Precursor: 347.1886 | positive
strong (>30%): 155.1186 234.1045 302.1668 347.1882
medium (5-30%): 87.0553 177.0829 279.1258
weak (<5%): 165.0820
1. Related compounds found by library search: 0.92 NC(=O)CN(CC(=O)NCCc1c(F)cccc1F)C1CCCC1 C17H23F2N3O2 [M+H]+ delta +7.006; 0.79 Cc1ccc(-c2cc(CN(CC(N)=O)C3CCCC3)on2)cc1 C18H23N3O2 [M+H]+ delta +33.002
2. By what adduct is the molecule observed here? [M+H]+
3. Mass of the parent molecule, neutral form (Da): 346.1805
4. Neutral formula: C18H23FN4O2
5. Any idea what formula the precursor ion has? C18H24FN4O2+
6. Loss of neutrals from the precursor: CH3NO (formamide (or NH3 + CO)) to 302.1668
7. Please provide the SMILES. CN(Cc1cc(C#N)ccc1F)C(=O)CN(CC(N)=O)C1CCCC1
8. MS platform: Bruker timsTOF Pro 2
9. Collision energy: 20 eV
10. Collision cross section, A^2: 182.7
